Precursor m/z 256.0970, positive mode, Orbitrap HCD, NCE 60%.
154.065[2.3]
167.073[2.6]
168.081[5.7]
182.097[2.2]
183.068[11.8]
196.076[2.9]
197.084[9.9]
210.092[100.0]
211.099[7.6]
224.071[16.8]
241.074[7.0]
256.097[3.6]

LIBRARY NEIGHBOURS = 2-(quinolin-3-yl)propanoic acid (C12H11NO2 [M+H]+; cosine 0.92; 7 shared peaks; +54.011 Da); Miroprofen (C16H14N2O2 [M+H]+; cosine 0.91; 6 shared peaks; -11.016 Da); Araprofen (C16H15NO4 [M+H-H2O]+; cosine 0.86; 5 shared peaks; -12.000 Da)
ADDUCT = [M+H]+
NEUTRAL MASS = 255.0895
FORMULA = C15H13NO3
FRAGMENTS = 224.071 C14H10NO2+, 211.099 C14H13NO+, 210.092 C14H12NO+, 197.084 C13H11NO+, 183.068 C12H9NO+
CLASS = 1-benzopyrans
GROUPS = carboxylic acid; benzene ring; pyridine
SMILES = n1cccc2c1Oc1ccc(C(C)C(=O)O)cc1C2
NAME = pranoprofen
